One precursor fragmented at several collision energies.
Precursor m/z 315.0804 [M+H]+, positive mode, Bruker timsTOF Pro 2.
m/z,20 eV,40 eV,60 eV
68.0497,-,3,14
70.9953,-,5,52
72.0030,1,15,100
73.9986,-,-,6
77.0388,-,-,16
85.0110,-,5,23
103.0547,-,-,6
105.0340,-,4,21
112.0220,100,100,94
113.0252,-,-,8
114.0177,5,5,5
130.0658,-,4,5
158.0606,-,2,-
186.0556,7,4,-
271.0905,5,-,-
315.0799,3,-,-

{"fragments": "112.0220 C5H6NS+, 77.0388 C6H5+, 68.0497 C4H6N+", "formula": "C16H14N2O3S", "smiles": "c1ccccc1-c1oc(C)nc1C(=O)OCc1nc(C)cs1"}
